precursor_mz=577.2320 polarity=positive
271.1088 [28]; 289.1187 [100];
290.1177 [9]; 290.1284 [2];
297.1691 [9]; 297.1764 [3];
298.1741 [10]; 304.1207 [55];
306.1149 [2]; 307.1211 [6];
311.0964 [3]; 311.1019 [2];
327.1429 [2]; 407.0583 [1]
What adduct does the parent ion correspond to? [2M+H]+
Calc. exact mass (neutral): 288.1110
Determine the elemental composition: C15H16N2O4
Proposed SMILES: O=C(O)C1CC1C(=O)Nc1cccc(N2CCCC2=O)c1
Instrument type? Bruker timsTOF Pro 2
Which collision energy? 20 eV
